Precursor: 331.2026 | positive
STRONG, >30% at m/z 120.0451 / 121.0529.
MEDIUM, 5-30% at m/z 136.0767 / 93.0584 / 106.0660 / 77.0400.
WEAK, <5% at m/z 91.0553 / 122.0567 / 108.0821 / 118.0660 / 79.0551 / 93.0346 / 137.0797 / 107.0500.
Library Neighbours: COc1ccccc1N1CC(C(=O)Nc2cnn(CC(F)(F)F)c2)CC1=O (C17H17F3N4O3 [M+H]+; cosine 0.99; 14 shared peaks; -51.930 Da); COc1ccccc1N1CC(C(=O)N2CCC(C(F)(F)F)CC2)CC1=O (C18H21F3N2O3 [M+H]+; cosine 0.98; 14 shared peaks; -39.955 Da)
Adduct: [M+H]+
Neutral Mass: 330.1943
Formula: C19H26N2O3
Fragments: 136.0767 C8H10NO+, 121.0529 C7H7NO+, 120.0451 C7H6NO+, 106.0660 C7H8N+, 93.0584 C6H7N+, 91.0553 C7H7+, 77.0400 C6H5+
Diagnostic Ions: 77.0400 = phenyl
Smiles: COc1ccccc1N1CC(C(=O)NC2CCC(C)CC2)CC1=O
Instrument: Bruker timsTOF Pro 2
Collision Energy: 60 eV
Ccs: 186.6
